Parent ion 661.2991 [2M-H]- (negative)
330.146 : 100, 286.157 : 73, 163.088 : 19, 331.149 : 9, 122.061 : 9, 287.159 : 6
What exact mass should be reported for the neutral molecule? 331.1532
State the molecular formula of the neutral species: C17H21N3O4
Looking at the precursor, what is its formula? C34H41N6O8-
Q: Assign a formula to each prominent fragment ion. 330.146 C17H20N3O4-; 286.157 C16H20N3O2-; 163.088 C9H11N2O-; 122.061 C7H8NO-
Which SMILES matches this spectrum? COc1cc(NC(=O)CCc2c(C)nn(C)c2C)ccc1C(=O)O
Which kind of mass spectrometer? Bruker timsTOF Pro 2
CE: 40 eV
CCS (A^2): 256.2
